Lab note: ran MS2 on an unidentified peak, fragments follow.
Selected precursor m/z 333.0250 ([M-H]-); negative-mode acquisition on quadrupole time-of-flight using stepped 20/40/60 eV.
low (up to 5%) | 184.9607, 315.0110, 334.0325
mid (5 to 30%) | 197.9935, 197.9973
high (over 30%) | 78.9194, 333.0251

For [M-H]- the neutral molecule weighs 333.0250 + 1.0073 = 334.0323.
The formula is C15H15BrN2O2 (+1.8 ppm, RDBE 9).
Peak-by-peak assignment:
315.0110 C15H12BrN2O-, loss of water (H2O)
197.9935 C8H9BrN-, loss of C7H5NO2
78.9194 Br-, loss of C15H14N2O2; bromide
Explained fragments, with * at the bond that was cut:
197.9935 *N(C)c1ccc(Br)c(C)c1
Spectrum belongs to N-(4-bromo-3-methylphenyl)-N,6-dimethyl-2-oxo-1,2-dihydropyridine-3-carboxamide (C15H15BrN2O2); structure given as Cc1ccc(C(=O)N(C)c2ccc(Br)c(C)c2)c(=O)[nH]1.
